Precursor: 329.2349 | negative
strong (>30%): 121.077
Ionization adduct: [M-H]-
How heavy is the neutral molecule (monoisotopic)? 330.2420
Possible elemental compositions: C19H30N4O (+0.7 ppm), C19H38S2 (+2.1 ppm), C16H31FN4O2 (-2.8 ppm), C18H34O5 (+4.7 ppm); 8 CHNOPSFCl formulas within 5 ppm
Formula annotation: C19H30N4O
Major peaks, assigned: 121.077 C7H9N2-
Compound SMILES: Cc1ccc(NC(=O)NCC2CCCN2C2CCCCC2)c(C)n1
Which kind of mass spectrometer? Orbitrap ID-X
Energy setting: NCE 60
